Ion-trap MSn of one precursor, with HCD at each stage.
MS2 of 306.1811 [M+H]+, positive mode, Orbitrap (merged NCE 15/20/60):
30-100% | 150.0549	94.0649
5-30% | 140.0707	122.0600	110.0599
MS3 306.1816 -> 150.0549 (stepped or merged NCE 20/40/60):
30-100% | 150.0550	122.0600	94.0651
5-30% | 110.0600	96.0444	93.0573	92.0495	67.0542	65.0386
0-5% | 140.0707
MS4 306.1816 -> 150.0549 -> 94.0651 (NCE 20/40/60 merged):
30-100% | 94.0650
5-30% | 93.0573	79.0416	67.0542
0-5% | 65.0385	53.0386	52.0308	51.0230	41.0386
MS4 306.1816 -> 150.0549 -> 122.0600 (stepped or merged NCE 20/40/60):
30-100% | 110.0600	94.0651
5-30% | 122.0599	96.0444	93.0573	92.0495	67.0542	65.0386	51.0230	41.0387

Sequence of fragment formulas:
C16H24N3O3+ -(C8H16N2O)-> C8H8NO2+ -(C2O2)-> C6H8N+
C16H24N3O3+ -(C8H16N2O)-> C8H8NO2+ -(CO)-> C7H8NO+
Question: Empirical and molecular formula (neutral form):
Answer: C16H23N3O3
Question: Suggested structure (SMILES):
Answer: Cc1ccn(CC(=O)N2CCNC(=O)C2CC(C)C)c(=O)c1
